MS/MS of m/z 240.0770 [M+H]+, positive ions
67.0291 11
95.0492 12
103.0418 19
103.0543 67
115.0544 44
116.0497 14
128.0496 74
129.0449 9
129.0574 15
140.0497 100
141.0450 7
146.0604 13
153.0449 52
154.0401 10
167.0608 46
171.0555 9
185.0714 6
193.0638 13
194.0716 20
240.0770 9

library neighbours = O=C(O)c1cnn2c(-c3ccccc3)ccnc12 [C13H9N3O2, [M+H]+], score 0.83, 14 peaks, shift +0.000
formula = C13H9N3O2
fragments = 194.0716 C12H8N3+; 193.0638 C12H7N3+
groups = carboxylic acid, benzene ring, pyrazole, pyrimidine
smiles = O=C(O)c1cc2nccc(-c3ccccc3)n2n1
instrument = Orbitrap ID-X
collision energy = NCE 60
